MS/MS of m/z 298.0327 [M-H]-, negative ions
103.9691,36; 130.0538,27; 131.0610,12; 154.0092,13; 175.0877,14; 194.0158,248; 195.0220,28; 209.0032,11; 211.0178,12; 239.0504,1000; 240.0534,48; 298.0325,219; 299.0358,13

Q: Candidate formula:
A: C11H13N3O3S2
Q: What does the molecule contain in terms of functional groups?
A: sulfonamide, benzene ring
Q: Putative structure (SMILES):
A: CCOCc1cccc(S(=O)(=O)Nc2nncs2)c1
Q: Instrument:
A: Bruker timsTOF Pro 2
Q: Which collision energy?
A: stepped 20/40/60 eV
Q: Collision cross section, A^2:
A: 164.4
